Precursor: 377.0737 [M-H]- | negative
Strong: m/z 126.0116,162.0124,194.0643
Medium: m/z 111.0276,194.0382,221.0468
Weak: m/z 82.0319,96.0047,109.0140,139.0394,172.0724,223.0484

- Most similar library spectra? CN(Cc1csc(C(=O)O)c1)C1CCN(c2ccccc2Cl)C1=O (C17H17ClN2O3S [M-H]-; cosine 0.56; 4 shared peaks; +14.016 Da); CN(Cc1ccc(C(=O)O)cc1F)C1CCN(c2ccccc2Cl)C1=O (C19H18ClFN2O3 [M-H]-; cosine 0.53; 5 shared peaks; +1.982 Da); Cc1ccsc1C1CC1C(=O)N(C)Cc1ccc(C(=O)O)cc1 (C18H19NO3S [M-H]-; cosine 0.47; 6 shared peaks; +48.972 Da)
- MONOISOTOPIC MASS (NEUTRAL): 378.0805
- Provide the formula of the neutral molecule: C18H19ClN2O3S
- Assigned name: 4-({[1-(2-chlorophenyl)-2-oxopyrrolidin-3-yl](methyl)amino}methyl)-5-methylthiophene-2-carboxylic acid
- Tentative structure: Cc1sc(C(=O)O)cc1CN(C)C1CCN(c2ccccc2Cl)C1=O
- Which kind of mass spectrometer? Bruker timsTOF Pro 2
- CE: 40 eV
- CCS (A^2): 185.7
